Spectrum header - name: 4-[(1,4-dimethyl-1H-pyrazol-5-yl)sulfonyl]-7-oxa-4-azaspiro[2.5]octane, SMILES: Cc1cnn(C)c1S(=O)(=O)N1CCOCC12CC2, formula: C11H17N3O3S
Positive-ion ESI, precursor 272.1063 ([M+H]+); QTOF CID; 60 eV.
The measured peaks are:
strong (>30%): 97.0770 [C5H9N2+] 95.0612 [C5H7N2+] 81.0449 [C4H5N2+]
medium (5-30%): 127.0333 112.0768 [C6H10NO+] 109.0760 94.0653 [C6H8N+] 84.0447 [C4H6NO+] 82.0653 [C5H8N+] 82.0535 [C4H6N2+] 68.0501 [C4H6N+] 67.0426 [C4H5N+]
CCS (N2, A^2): 156.7
